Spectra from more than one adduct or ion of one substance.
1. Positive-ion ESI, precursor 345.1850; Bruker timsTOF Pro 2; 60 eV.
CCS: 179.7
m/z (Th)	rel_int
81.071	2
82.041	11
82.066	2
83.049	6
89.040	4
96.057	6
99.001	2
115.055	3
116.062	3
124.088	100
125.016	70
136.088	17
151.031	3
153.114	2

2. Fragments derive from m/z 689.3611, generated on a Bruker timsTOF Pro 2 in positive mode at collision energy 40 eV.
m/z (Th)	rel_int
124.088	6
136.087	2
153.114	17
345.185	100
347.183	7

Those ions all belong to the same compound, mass 344.1777 from 345.1850 as [M+H]+; 344.1769 from 689.3611 as [2M+H]+.
1. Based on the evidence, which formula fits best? C19H25ClN4
2. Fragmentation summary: from the [M+H]+ precursor, 125.016 C7H6Cl+, 124.088 C6H10N3+, 96.057 C4H6N3+, 83.049 C3H5N3+, 82.041 C3H4N3+
3. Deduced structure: Clc1cccc(C(NCc2nnc3n2CCCC3)C2CCCC2)c1
